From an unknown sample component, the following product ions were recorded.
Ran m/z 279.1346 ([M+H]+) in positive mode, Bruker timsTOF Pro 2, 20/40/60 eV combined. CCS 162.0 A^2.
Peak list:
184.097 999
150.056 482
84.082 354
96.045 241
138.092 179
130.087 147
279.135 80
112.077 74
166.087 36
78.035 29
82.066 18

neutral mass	278.1267
formula	C14H18N2O4
rdbe	7
groups	carboxylic acid; amide; pyridine; pyrrolidine
smiles	CC1(C(=O)O)CCN(C(=O)CCn2ccccc2=O)C1
